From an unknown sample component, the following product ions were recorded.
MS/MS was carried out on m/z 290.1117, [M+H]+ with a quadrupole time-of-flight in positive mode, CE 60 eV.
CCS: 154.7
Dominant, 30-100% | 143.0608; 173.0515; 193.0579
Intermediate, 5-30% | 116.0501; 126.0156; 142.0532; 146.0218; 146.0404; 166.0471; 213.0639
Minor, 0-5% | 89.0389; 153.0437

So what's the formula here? C12H14F3N3O2. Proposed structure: COC1CC(C(N)=O)N(c2cccc(C(F)(F)F)n2)C1.
